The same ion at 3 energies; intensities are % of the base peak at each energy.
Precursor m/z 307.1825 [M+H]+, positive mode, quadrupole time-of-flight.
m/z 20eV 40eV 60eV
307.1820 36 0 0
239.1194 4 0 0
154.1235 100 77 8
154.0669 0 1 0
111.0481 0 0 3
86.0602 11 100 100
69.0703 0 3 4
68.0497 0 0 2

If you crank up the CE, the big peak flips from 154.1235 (C9H16NO+) to 86.0602 (C4H8NO+).
{"formula": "C17H23FN2O2", "smiles": "Cc1ccc(NC(=O)C2COCCN2C2CCCC2)cc1F"}
